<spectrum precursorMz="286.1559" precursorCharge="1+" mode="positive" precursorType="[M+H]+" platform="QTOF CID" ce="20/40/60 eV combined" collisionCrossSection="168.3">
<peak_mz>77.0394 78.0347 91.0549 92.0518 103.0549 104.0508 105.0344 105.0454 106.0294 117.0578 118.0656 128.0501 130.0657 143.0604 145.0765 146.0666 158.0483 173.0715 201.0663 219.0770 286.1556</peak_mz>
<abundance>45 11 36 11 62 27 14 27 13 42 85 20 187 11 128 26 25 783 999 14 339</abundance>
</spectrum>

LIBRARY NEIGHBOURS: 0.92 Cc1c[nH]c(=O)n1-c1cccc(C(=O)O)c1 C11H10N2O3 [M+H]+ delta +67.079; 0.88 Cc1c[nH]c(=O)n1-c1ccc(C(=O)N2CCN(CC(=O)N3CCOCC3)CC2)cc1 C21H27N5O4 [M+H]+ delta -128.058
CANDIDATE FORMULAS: C8H21ClFN7O (+2.1 ppm), C7H21FN7O2P (+2.8 ppm), C16H19N3O2 (+3.1 ppm), C15H24ClNO2 (-3.3 ppm), C11H19F4N3O (+7.7 ppm); 20 CHNOPSFCl formulas within 10 ppm
FORMULA: C16H19N3O2
NEUTRAL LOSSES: C5H11N (piperidine) to 201.0663
RDBE: 9
SMILES: Cc1c[nH]c(=O)n1-c1cccc(C(=O)N2CCCCC2)c1
NAME: 5-methyl-1-[3-(piperidine-1-carbonyl)phenyl]-2,3-dihydro-1H-imidazol-2-one
